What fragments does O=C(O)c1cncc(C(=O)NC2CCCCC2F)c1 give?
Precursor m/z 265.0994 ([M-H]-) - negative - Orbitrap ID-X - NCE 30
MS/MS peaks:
121.040: 0.05 [C6H5N2O-]
201.103: 0.31 [C12H13N2O-]
221.109: 1.00 [C12H14FN2O-]
265.099: 0.03 [C13H14FN2O3-]
